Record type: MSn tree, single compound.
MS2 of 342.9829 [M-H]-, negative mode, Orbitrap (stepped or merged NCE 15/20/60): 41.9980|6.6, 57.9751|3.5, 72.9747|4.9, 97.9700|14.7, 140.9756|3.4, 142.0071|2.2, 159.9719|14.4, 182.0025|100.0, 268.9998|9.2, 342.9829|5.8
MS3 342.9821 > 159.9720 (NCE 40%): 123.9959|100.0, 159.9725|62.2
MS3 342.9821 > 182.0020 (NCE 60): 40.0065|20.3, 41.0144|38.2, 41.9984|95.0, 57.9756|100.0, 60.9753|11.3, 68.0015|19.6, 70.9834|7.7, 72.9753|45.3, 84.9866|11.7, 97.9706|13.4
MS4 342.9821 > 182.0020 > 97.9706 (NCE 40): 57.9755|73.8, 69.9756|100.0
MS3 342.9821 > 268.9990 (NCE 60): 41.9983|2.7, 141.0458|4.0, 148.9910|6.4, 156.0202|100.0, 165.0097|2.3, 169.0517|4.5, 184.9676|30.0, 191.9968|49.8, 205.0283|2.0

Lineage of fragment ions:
C12H9Cl2N4O2S- -(C6H5N3O2S)-> C6H4Cl2N-
Formula: C12H10Cl2N4O2S
Smiles: Cc1n[nH]c(SCC(=O)Nc2c(Cl)cccc2Cl)nc1=O
